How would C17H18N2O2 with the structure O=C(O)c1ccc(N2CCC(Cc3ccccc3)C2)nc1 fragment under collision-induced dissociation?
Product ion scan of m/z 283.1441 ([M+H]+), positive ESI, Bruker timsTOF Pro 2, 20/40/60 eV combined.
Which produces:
78.0347 : 4; 91.0549 : 16; 105.0455 : 3; 115.0547 : 3; 117.0705 : 5; 122.0243 : 8; 133.0404 : 6; 151.0508 : 44; 283.1452 : 100
